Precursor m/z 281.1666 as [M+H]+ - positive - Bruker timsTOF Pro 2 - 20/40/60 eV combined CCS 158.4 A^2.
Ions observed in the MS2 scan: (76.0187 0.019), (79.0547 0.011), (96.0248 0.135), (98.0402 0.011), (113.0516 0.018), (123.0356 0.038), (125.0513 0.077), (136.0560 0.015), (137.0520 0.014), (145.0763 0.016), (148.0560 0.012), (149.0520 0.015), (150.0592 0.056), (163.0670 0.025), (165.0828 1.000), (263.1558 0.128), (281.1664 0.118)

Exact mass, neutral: 280.1587
Fragment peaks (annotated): 263.1558 C15H20FN2O+; 165.0828 C9H10FN2+; 150.0592 C8H7FN2+; 125.0513 C6H6FN2+; 96.0248 C5H3FN+
Neutral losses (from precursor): H2O (water) to 263.1558
Empirical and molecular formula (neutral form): C15H21FN2O2
Functional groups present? alcohol, aniline nitrogen, pyridine, pyrrolidine, aryl fluoride
Structure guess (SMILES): C1(C2COCCC2(C)O)CCCN1c1ncccc1F
